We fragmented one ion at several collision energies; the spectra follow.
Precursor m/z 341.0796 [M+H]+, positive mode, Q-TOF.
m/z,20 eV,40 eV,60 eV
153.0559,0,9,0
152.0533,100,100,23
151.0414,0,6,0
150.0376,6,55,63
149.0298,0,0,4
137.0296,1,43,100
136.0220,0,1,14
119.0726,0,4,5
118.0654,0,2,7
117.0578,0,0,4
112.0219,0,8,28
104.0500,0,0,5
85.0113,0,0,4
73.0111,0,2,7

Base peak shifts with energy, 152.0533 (C8H10NS+) first, then 137.0296 (C7H7NS+) at the top of the ramp.
Question: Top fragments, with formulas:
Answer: 152.0533 C8H10NS+, 150.0376 C8H8NS+, 137.0296 C7H7NS+, 136.0220 C7H6NS+, 112.0219 C5H6NS+
Question: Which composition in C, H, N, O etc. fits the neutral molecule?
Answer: C15H17FN2O2S2
Question: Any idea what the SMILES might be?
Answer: Cc1cnc(C(NS(=O)(=O)c2c(C)cccc2F)C2CC2)s1
